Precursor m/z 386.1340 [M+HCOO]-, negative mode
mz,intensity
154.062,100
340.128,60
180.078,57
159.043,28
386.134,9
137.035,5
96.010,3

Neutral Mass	341.1351
Formula	C16H18F3N3O2
Precursor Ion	C17H19F3N3O4-
Groups	urea, benzene ring, trifluoromethyl
Smiles	Cc1cc(CNC(=O)NC(C)Cc2ccc(C(F)(F)F)cc2)on1
Instrument	Bruker timsTOF Pro 2
Collision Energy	20 eV
Ccs	188.2
